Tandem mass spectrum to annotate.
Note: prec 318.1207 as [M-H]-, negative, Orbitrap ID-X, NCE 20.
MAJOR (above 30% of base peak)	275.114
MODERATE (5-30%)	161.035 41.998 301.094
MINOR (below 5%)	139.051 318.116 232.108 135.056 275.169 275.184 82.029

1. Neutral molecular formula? C14H17N5O4
2. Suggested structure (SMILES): NC(=O)NC(=O)c1cccc(NC(=O)CN2CCCNC2=O)c1
